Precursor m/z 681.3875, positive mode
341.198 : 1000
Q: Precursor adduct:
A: [2M+H]+
Q: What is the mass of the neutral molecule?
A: 340.1899
Q: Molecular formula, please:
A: C19H24N4O2
Q: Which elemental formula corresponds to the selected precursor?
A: C38H49N8O4+
Q: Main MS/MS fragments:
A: 341.198 C19H25N4O2+
Q: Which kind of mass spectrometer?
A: Bruker timsTOF Pro 2
Q: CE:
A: 20 eV
Q: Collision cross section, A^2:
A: 264.2
